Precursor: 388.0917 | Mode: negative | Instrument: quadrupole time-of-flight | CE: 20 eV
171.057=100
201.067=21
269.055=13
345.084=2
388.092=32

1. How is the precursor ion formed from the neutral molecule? [M-H]-
2. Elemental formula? C19H14F3N3O3
3. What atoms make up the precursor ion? C19H13F3N3O3-
4. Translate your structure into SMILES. c1cccc(-n2nc(C(=O)NCc3ccc(OC(F)F)c(F)c3)ccc2=O)c1
5. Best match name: N-{[4-(difluoromethoxy)-3-fluorophenyl]methyl}-6-oxo-1-phenyl-1,6-dihydropyridazine-3-carboxamide
